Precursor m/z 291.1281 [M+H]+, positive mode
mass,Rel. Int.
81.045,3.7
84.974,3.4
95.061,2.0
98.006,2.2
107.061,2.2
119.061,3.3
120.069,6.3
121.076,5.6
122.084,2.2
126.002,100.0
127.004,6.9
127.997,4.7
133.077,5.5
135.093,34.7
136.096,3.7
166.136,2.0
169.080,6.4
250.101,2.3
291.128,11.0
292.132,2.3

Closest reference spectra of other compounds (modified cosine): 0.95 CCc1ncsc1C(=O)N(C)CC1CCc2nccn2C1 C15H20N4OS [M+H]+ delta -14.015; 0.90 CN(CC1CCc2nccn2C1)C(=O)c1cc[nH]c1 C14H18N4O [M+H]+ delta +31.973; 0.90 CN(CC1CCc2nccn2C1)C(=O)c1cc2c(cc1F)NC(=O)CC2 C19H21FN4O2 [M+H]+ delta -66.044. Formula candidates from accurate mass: C11H19FN4O2S (-1.6 ppm), C14H18N4OS (+2.4 ppm), C13H20ClFN2O2 (+3.8 ppm), C12H20FN2O3P (+4.4 ppm), C16H19ClN2O (+7.7 ppm); 28 CHNOPSFCl formulas within 10 ppm. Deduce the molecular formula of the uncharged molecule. C14H18N4OS. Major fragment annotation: 169.080 C8H13N2S+; 135.093 C8H11N2+; 133.077 C8H9N2+; 126.002 C5H4NOS+; 121.076 C7H9N2+; 120.069 C7H8N2+; 119.061 C7H7N2+; 81.045 C4H5N2+. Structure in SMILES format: c1(C)nscc1C(=O)N(C)CC1CCc2nccn2C1. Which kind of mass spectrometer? Bruker timsTOF Pro 2. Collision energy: 40 eV. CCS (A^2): 168.4.
